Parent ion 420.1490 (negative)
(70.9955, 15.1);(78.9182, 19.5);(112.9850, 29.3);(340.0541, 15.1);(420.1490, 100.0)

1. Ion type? [M+Cl]-
2. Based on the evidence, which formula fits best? C21H24FN3O3
3. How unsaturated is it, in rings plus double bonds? 11
4. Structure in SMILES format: c1(CCNC(=O)NCC2CC(=O)N(c3ccc(F)cc3)C2)ccc(OC)cc1
5. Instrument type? Orbitrap ID-X
6. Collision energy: merged NCE 15/20/60
